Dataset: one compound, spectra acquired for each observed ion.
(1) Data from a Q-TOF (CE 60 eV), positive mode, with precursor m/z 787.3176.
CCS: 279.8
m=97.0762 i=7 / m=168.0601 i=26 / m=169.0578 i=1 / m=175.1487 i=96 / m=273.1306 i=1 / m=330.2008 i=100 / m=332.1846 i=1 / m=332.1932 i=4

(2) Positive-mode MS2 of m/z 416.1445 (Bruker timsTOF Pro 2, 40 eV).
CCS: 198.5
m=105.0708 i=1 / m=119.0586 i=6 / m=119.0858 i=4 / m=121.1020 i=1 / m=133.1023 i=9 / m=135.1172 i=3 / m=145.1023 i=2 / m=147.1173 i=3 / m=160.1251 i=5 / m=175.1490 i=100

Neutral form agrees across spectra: 393.1552 from 787.3176 as [2M+H]+, 393.1553 from 416.1445 as [M+Na]+.
1. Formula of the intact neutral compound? C19H27N3O2S2
2. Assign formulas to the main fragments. from the [M+Na]+ precursor, 175.1490 C13H19+; 160.1251 C12H16+; 119.0858 C9H11+
3. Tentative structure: Cc1cc(C(C)(C)C)cc(C)c1CS(=O)(=O)c1nnc(N2CCCC2)s1
4. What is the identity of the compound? 2-[(4-tert-butyl-2,6-dimethylphenyl)methanesulfonyl]-5-(pyrrolidin-1-yl)-1,3,4-thiadiazole
